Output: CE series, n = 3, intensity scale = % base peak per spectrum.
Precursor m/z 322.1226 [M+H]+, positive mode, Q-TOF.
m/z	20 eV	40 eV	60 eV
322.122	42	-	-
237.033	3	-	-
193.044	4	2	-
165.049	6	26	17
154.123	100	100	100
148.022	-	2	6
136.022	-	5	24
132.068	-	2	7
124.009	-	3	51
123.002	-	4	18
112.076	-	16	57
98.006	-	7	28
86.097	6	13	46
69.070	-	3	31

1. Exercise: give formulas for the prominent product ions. 165.049 C8H9N2S+, 154.123 C9H16NO+, 124.009 C5H4N2S+, 123.002 C5H3N2S+, 112.076 C6H10NO+, 86.097 C5H12N+, 69.070 C5H9+
2. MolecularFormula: C15H19N3O3S
3. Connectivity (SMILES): C(CC(=O)N1CCCCC1)Cn1c(-c2cccs2)noc1=O
